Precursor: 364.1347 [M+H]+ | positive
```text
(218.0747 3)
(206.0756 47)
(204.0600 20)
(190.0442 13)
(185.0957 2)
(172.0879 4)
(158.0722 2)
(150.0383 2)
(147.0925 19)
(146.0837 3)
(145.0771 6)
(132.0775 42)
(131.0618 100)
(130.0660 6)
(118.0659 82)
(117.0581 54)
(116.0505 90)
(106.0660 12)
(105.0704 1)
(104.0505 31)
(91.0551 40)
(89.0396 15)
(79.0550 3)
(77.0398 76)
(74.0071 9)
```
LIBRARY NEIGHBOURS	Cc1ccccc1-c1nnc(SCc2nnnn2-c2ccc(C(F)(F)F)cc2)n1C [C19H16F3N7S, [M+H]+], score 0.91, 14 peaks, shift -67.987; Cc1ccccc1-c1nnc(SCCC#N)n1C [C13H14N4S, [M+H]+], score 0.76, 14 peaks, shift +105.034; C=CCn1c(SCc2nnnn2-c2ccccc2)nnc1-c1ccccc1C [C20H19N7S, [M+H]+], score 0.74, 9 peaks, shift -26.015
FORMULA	C18H17N7S
FRAGMENTS	206.0756 C10H12N3S+; 204.0600 C10H10N3S+; 190.0442 C9H8N3S+; 172.0879 C10H10N3+; 91.0551 C7H7+; 89.0396 C7H5+; 79.0550 C6H7+; 77.0398 C6H5+
DIAGNOSTIC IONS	77.0398 = phenyl
SMILES	Cc1ccccc1-c1nnc(SCc2nnnn2-c2ccccc2)n1C
NAME	5-({[4-methyl-5-(2-methylphenyl)-4H-1,2,4-triazol-3-yl]sulfanyl}methyl)-1-phenyl-1H-1,2,3,4-tetrazole
INSTRUMENT	Bruker timsTOF Pro 2
COLLISION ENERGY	60 eV
CCS	184.8
